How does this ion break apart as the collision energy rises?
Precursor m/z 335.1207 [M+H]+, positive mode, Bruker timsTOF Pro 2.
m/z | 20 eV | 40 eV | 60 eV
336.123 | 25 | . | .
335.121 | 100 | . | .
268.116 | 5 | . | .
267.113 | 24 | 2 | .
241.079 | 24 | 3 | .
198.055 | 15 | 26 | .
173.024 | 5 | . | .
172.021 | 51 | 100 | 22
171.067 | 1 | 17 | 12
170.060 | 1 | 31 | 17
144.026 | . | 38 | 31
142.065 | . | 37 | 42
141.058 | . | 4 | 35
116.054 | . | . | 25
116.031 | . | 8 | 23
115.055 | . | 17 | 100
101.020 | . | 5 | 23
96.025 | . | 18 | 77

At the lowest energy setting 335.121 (C17H17F2N2O3+) is the base peak; at the highest, 115.055 (C9H7+) is.
fragments: 267.113 C16H15N2O2+; 241.079 C11H11F2N2O2+; 172.021 C7H4F2NO2+; 171.067 C11H9NO+; 170.060 C11H8NO+; 144.026 C6H4F2NO+; 142.065 C10H8N+; 141.058 C10H7N+
formula: C17H16F2N2O3
smiles: O=C(c1ccnc(OC(F)F)c1)N1CCC(Oc2ccccc2)C1
name: 2-(difluoromethoxy)-4-[(3R)-3-phenoxypyrrolidine-1-carbonyl]pyridine
